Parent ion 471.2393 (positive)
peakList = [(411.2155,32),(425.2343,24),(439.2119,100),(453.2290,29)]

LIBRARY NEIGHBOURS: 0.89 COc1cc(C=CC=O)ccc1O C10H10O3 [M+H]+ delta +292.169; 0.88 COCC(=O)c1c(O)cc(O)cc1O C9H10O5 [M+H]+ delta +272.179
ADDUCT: [M+H]+
NEUTRAL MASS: 470.2305
CANDIDATE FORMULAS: C23H31ClN8O (+2.3 ppm), C27H34O7 (+3.3 ppm), C22H40F2O4S2 (-3.4 ppm); 86 CHNOPSFCl formulas within 5 ppm
FORMULA: C27H34O7
FRAGMENTS: 453.2290 C27H33O6+; 439.2119 C26H31O6+; 425.2343 C26H33O5+
CLASS: Lipids and lipid-like molecules > Prenol lipids > Triterpenoids
NP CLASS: Terpenoids; Triterpenoids; Limonoids
GROUPS: ester; lactone; ketone; methoxy; furan
SMILES: c1cocc1C1OC(=O)CC23OC4CC(=O)C(C)(C)C(CC(=O)OC)C4(C)C(CCC12C)C3=C
NAME: Methyl angolensate
REPORTED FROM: Swietenia mahagoni, Khaya senegalensis, Entandrophragma angolense, Xylocarpus granatum and 5 more
INSTRUMENT: Orbitrap ID-X
COLLISION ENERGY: NCE 20%
